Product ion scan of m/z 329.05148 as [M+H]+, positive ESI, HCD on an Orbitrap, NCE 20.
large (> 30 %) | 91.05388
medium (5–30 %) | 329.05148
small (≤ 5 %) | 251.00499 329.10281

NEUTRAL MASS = 328.0437
CANDIDATE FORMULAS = C17H13ClN2OS (+1.5 ppm), C13H3F3N8 (+2.8 ppm), C15H12N4OS2 (-3.2 ppm), C15H18ClO2PS (-3.5 ppm); 55 CHNOPSFCl formulas within 5 ppm
FORMULA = C17H13ClN2OS
FRAGMENTS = 91.05388 C7H7+
SMILES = O=c1c(SCc2ccccc2)cc(Cl)nn1-c1ccccc1
